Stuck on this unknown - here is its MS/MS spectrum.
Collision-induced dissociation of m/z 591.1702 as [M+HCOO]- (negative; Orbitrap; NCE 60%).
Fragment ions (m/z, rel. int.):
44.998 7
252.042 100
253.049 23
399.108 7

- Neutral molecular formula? C27H30O12
- Deduced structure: CC1OC(Oc2ccc(-c3coc4cc(OC5OC(C)C(O)C(O)C5O)ccc4c3=O)cc2)C(O)C(O)C1O
